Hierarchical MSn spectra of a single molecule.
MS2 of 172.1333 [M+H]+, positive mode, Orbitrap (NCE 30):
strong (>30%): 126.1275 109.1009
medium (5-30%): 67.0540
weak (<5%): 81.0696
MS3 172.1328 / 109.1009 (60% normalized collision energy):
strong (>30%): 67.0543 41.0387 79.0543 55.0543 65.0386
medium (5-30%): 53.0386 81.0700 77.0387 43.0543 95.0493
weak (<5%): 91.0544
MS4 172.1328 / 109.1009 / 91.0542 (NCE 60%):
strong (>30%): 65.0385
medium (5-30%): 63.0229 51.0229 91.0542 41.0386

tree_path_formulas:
C9H18NO2+, minus CH5NO2 gives C8H13+, minus CH6 gives C7H7+
{"formula": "C9H17NO2", "smiles": "CC1CCCC(C(N)C(=O)O)C1"}
